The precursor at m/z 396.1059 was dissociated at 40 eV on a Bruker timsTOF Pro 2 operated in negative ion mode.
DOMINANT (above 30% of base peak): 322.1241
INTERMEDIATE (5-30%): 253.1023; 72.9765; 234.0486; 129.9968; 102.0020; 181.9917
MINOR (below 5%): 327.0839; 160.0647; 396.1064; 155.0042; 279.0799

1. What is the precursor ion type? [M-H]-
2. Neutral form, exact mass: 397.1130
3. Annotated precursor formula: C17H22N3O4S2-
4. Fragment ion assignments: 322.1241 C15H20N3O3S-, 253.1023 C12H17N2O2S-, 72.9765 C2HOS-
5. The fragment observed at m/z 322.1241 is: C15H20N3O3S-
6. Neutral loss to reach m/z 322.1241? C2H2OS
7. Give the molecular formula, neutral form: C17H23N3O4S2
8. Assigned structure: CC1CCN(S(=O)(=O)c2ccc(NC(=O)CN3CSCC3=O)cc2)CC1
